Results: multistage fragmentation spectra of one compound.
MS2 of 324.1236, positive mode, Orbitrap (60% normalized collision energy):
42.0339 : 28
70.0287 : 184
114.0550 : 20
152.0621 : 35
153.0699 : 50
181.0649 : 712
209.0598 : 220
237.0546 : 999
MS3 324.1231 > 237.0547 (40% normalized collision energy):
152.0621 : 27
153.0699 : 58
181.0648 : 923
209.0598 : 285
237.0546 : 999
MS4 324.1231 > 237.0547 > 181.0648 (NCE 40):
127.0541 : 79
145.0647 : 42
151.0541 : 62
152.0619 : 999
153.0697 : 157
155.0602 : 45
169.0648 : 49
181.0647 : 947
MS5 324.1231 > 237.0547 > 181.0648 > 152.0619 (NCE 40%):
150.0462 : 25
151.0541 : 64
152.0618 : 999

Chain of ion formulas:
C19H18NO4+ -(C4H9NO)-> C15H9O3+ -(C2O2)-> C13H9O+ -(CHO)-> C12H8+
Precursor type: [M+H]+. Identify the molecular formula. C19H17NO4. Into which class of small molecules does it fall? Phenylpropanoids and polyketides / 2-arylbenzofuran flavonoids. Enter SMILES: c1(-c2oc3ccc(O)cc3c2C(=O)N2CCOCC2)ccccc1.
